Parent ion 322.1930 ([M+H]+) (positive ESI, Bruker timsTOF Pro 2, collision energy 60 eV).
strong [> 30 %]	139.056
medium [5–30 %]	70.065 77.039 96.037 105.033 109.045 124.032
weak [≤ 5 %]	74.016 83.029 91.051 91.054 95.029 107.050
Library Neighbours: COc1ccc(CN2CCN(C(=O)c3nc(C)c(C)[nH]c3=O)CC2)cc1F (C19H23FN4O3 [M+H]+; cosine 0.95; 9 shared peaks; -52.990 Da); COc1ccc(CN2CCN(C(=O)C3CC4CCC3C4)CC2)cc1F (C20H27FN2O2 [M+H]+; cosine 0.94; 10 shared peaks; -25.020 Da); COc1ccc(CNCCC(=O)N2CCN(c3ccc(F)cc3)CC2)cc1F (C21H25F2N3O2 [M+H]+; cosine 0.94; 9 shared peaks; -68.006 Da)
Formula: C17H24FN3O2
Fragments: 139.056 C8H8FO+, 105.033 C7H5O+, 77.039 C6H5+
Groups: amide, methoxy, secondary amine, tertiary amine, benzene ring, piperazine, pyrrolidine
Smiles: COc1ccc(CN2CCN(C(=O)C3CCCN3)CC2)cc1F
